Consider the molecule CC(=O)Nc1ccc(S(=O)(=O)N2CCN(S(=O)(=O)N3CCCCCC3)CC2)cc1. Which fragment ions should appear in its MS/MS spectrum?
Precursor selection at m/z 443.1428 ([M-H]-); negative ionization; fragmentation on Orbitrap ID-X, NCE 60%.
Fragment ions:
79.957 3
92.050 4
94.030 10
122.025 21
133.053 100
134.025 6
136.040 7
149.048 97
155.005 4
197.015 22
282.093 4
443.142 3
